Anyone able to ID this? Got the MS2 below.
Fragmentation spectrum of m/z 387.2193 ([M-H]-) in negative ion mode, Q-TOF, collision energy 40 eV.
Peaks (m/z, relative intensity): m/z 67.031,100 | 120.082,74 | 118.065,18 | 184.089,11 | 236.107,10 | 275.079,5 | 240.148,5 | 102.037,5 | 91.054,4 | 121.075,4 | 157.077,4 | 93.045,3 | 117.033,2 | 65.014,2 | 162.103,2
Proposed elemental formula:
C24H28N4O
Which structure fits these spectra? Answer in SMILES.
Cc1cc(C)cc(NC(=O)C(c2ccccc2)N2CCC(n3cccn3)CC2)c1
